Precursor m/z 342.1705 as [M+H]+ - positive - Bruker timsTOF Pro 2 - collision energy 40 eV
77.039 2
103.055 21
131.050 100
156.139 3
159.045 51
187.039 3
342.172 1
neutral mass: 341.1627
candidate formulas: C20H23NO4 (+1.5 ppm), C18H25F2NOS (+2.1 ppm), C10H25Cl2N9 (+6.5 ppm), C12H24FN3O7 (+10.0 ppm); 41 CHNOPSFCl formulas within 10 ppm
formula: C20H23NO4
fragments: 159.045 C10H7O2+, 131.050 C9H7O+, 103.055 C8H7+
groups: amide; benzene ring; piperidine
smiles: Cc1c(C(=O)N2CCC(C3CCOC3)CC2)oc(=O)c2ccccc12
